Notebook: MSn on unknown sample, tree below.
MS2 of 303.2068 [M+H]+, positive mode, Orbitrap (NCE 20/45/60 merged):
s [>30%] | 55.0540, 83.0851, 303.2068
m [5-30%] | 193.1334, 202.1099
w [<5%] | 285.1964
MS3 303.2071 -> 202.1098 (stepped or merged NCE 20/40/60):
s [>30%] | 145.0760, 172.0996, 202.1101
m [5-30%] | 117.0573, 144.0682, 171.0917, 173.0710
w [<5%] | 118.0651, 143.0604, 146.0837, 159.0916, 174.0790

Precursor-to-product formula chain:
C18H27N2O2+ -(C6H13O)-> C12H14N2O+
FORMULA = C18H26N2O2
SMILES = Cc1ccc(N2CCOCC2)c(NC(=O)C2CCCCC2)c1
NAME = N-[5-methyl-2-(4-morpholinyl)phenyl]cyclohexanecarboxamide
